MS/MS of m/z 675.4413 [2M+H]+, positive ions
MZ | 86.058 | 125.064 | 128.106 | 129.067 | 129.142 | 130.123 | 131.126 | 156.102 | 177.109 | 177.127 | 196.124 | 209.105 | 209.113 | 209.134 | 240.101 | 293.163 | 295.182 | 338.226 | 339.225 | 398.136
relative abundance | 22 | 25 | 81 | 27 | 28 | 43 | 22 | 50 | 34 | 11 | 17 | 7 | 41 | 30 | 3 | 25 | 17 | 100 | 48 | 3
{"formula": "C18H28FN3O2", "fragments": "156.102 C8H14NO2+, 130.123 C7H16NO+, 129.067 C5H9N2O2+, 128.106 C7H14NO+, 86.058 C4H8NO+", "groups": "tertiary amine, urea, benzene ring, morpholine, aryl fluoride", "smiles": "CCC1CN(C(=O)NCc2ccc(F)c(CN(C)C)c2)CC(C)O1", "instrument": "Bruker timsTOF Pro 2", "collision_energy": "60 eV", "ccs": "255.7"}
